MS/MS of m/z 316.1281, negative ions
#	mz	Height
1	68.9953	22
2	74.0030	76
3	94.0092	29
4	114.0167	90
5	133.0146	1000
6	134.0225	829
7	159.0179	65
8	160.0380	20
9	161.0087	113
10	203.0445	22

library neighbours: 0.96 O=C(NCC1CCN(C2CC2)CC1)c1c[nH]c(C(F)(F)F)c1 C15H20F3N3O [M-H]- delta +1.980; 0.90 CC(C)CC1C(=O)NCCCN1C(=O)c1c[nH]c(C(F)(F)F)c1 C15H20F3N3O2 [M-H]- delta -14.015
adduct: [M-H]-
formula: C14H18F3N3O2
fragments: 159.0179 C6H2F3N2-; 134.0225 C5H3F3N-; 133.0146 C5H2F3N-; 74.0030 C5N-
smiles: CC(NC(=O)c1c[nH]c(C(F)(F)F)c1)C(=O)N1CCCCC1
instrument: Bruker timsTOF Pro 2
collision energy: 60 eV
ccs: 172.9
